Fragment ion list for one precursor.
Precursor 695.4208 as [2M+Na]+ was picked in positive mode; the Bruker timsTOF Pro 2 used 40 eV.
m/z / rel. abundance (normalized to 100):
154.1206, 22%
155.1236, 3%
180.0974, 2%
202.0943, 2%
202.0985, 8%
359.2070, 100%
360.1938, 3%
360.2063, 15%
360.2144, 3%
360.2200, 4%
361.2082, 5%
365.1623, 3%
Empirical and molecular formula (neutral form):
C17H28N4O3
Notes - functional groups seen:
urea; pyridine; morpholine
Connectivity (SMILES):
C1COCCN1c1ncccc1NC(=O)NC(COCC)C(C)C
Substance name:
3-(1-ethoxy-3-methylbutan-2-yl)-1-[2-(morpholin-4-yl)pyridin-3-yl]urea
